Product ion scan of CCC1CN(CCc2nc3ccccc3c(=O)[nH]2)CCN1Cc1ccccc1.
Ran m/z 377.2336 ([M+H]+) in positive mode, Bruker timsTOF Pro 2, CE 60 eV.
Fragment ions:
70.0666;42 C4H8N+,82.0667;104 C5H8N+,83.0741;133 C5H9N+,91.0558;920 C7H7+,97.0771;999,98.0978;222 C6H12N+,105.0710;253 C8H9+,110.0979;48 C7H12N+,112.1133;153 C7H14N+,132.0817;148 C9H10N+,188.1313;439 C12H16N2+,217.1705;77 C14H21N2+
CCS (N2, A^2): 195.8
